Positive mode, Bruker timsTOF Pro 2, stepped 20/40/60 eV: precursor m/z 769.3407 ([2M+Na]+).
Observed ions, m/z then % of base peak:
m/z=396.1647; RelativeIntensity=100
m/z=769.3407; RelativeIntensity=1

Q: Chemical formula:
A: C18H23N5O4
Q: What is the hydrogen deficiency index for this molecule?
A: 10
